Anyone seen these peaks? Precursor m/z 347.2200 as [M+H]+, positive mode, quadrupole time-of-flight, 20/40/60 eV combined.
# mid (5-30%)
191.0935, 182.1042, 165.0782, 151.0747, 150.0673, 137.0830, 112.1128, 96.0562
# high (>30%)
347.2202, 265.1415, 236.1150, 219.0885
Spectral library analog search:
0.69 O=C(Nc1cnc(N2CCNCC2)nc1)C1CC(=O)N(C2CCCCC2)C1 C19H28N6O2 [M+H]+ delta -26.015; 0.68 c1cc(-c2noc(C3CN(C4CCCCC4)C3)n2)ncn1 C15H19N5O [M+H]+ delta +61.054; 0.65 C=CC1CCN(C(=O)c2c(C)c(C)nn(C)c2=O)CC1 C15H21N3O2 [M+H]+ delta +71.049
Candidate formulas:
C12H29F3N6S (+0.2 ppm), C17H26N6O2 (+2.9 ppm), C14H30N6O2S (-6.9 ppm), C18H31FO5 (-8.2 ppm), C19H35ClOS (+8.7 ppm); 28 CHNOPSFCl formulas within 10 ppm
Elemental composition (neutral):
C17H26N6O2
Top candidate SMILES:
C(=O)(C1CN(C2CCCCC2)C1)N1Cc2nnc(C)n2CC1C(N)=O
